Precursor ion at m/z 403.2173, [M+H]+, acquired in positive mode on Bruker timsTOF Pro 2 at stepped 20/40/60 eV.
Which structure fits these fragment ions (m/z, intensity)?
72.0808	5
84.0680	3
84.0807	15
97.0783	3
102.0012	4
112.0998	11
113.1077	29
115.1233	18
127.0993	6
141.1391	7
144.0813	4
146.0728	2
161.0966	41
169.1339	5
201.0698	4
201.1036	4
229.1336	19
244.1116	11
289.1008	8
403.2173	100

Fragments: 289.1008 C15H17N2O2S+, 115.1233 C6H15N2+, 113.1077 C6H13N2+, 112.0998 C6H12N2+, 84.0807 C5H10N+
Formula: C21H30N4O2S
Rdbe: 9
Smiles: CCN1CCN(C(=O)C(C)Sc2nnc(-c3ccc(C(C)(C)C)cc3)o2)CC1
